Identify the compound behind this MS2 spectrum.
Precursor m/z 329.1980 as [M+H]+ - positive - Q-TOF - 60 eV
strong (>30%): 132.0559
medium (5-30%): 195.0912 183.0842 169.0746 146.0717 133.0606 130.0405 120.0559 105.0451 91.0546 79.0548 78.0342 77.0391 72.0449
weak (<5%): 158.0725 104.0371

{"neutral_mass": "328.1899", "precursor_ion": "C18H25N4O2+", "fragments": "132.0559 C7H6N3+, 120.0559 C6H6N3+, 105.0451 C6H5N2+", "formula": "C18H24N4O2", "rdbe": "9", "groups": "amide; aniline nitrogen; nitrile; pyridine; piperidine", "smiles": "CN(C)C(=O)C1CCC(C2CCN(c3ccncc3C#N)CC2)O1"}
